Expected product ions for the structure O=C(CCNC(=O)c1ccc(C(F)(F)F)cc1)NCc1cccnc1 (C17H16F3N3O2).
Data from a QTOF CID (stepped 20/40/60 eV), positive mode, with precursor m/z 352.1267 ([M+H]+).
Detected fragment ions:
**30-100%** 109.0762 [C6H9N2+] / 145.0266 [C7H4F3+] / 173.0218 [C8H4F3O+] / 352.1271 [C17H17F3N3O2+]
**5-30%** 80.0494 [C5H6N+] / 92.0496 [C6H6N+] / 163.0871 [C9H11N2O+] / 190.0478 [C8H7F3NO+] / 202.0476 [C9H7F3NO+] / 244.0585 [C11H9F3NO2+]
